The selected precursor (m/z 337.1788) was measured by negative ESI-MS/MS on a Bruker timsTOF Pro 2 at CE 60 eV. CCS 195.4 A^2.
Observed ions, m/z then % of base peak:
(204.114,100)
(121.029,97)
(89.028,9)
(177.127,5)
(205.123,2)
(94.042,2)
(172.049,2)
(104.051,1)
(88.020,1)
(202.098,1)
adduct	[M-H]-
neutral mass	338.1855
formula	C18H22N6O
groups	amide; benzene ring; pyrazole
name	N-[3-(cyclohexylmethyl)-1H-pyrazol-5-yl]-1-methyl-1H-1,2,3-benzotriazole-6-carboxamide
smiles	Cn1nnc2ccc(C(=O)Nc3cc(CC4CCCCC4)n[nH]3)cc21
